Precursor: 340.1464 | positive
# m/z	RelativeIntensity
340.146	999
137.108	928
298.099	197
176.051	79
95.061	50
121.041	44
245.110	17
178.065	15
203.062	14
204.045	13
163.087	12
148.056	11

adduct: [M+H]+
candidate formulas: C12H23F5NO2P (+1.4 ppm), C19H18FN3O2 (+2.4 ppm), C12H23F2N5S2 (+8.3 ppm), C9H22FN9S2 (-9.5 ppm), C17H17F4N3 (+9.6 ppm); 51 CHNOPSFCl formulas within 10 ppm
formula: C19H18FN3O2
neutral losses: C3H6 (propene) to 298.099
rdbe: 12
smiles: c1cc(-c2nc(CC(=O)N(c3cccnc3)C(C)C)co2)ccc1F
instrument: Bruker timsTOF Pro 2
collision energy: 20 eV
ccs: 183.4
